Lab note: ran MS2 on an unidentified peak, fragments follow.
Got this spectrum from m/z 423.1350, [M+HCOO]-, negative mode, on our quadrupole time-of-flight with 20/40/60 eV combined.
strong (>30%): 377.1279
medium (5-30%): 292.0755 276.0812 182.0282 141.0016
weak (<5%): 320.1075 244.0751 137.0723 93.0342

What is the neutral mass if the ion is [M+HCOO]-? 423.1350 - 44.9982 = 378.1368 Da.
122 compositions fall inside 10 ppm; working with C17H22N4O4S (+1.6 ppm; RDBE 9).
Subformula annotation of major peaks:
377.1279 C17H21N4O4S-, loss of formic acid from the adduct (CH2O2)
292.0755 C13H14N3O3S-, loss of C5H9NO3
276.0812 C13H14N3O2S-, loss of C5H9NO4
182.0282 C8H8NO2S-, loss of C10H15N3O4
141.0016 C6H5O2S-, loss of C12H18N4O4
Candidate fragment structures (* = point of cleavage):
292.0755 *c1ccc(S(=O)(=O)N2CCOC(c3cnn(*)c3)C2)cc1
141.0016 *c1ccc(S(*)(=O)=O)cc1
Answer: C17H22N4O4S, n1(CC)cc(C2CN(S(=O)(=O)c3ccc(C(=O)NC)cc3)CCO2)cn1
